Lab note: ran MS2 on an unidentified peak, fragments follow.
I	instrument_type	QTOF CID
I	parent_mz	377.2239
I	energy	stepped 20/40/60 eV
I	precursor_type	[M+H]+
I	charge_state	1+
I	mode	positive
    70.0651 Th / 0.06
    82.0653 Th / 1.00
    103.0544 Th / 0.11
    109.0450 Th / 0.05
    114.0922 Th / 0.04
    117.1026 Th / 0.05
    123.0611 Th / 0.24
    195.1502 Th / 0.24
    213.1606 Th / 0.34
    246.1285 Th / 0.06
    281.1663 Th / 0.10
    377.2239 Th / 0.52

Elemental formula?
C21H29FN2O3
Tentative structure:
CC(CC(=O)N1CCC(O)(CNC(=O)CC2(C)CC2)C1)c1cccc(F)c1
Which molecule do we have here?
N-({1-[3-(3-fluorophenyl)butanoyl]-3-hydroxypyrrolidin-3-yl}methyl)-2-(1-methylcyclopropyl)acetamide
